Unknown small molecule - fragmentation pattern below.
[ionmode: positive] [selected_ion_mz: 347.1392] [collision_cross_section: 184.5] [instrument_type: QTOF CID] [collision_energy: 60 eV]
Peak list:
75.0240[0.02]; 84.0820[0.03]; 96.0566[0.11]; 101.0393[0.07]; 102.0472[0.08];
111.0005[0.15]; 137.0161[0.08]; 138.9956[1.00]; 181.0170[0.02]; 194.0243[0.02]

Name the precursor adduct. [M+H]+
Neutral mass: 346.1309
Which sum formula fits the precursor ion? C16H20ClN6O+
Can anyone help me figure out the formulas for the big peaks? 111.0005 C6H4Cl+, 96.0566 C4H6N3+
Deduce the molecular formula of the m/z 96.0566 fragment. C4H6N3+
What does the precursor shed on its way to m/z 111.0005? C10H16N6O
Molecular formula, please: C16H19ClN6O
Index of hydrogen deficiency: 10
What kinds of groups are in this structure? tertiary amine, benzene ring, aryl chloride
Write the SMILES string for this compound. CCCN(Cc1nnc(-c2ccccc2Cl)o1)Cc1nncn1C
